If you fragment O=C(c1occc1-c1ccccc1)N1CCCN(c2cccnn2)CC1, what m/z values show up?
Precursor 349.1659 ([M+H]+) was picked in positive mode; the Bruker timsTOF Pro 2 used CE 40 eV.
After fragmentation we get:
{"ms2": [[171.0449, 100, "C11H7O2+"], [205.1089, 16, "C10H13N4O+"], [115.0554, 8, "C9H7+"], [143.0502, 5, "C10H7O+"], [136.0877, 4, "C7H10N3+"], [177.0777, 4, "C8H9N4O+"], [134.0723, 4, "C7H8N3+"], [122.0722, 4, "C6H8N3+"], [162.1032, 3, "C9H12N3+"], [228.1024, 3, "C14H14NO2+"]]}
Collision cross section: 172.1
